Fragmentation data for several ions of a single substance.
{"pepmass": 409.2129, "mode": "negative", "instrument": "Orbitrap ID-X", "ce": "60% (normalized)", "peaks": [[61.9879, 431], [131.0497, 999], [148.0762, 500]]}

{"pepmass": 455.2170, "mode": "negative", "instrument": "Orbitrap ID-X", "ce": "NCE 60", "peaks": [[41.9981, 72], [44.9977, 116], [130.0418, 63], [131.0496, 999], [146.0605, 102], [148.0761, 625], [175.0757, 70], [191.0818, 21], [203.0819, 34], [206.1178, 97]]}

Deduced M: 410.2202 from 409.2129 as [M-H]-; 410.2188 from 455.2170 as [M+HCOO]-.
{"formula": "C24H30N2O4", "fragments": "from the [M-H]- precursor, 148.0762 C9H10NO-; 131.0497 C9H7O-", "smiles": "C(C)Oc1ccc(C2(CNC(=O)NC3CCc4c(O)cccc43)CCOCC2)cc1"}
